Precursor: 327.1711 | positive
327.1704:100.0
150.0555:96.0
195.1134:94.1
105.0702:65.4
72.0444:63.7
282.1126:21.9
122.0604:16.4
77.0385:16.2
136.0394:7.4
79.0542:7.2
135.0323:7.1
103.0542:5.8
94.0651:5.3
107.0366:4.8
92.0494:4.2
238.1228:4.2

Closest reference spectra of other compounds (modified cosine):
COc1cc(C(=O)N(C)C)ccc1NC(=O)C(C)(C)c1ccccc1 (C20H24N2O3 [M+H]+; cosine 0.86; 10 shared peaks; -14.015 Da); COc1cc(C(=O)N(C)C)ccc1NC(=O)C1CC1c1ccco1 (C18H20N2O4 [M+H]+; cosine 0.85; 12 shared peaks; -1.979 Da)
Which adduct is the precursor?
[M+H]+
What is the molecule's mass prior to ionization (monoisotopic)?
326.1630
Possible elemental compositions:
C14H25F3N2OS (-0.4 ppm), C19H22N2O3 (+2.4 ppm), C9H20F6N6 (-4.7 ppm), C13H23N6O2P (+5.6 ppm), C17H21F3N2O (+9.9 ppm); 40 CHNOPSFCl formulas within 10 ppm
Write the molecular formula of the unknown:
C19H22N2O3
Note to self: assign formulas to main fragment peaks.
282.1126 C17H16NO3+, 195.1134 C10H15N2O2+, 150.0555 C8H8NO2+, 105.0702 C8H9+, 72.0444 C3H6NO+
Mass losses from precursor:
C2H7N (dimethylamine or ethylamine) to 282.1126
Which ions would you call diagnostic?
77.0385 = phenyl
Structure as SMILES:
COc1cc(C(=O)N(C)C)ccc1NC(=O)Cc1ccccc1C
MS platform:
Bruker timsTOF Pro 2
Energy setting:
stepped 20/40/60 eV
Collision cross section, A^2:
183.9
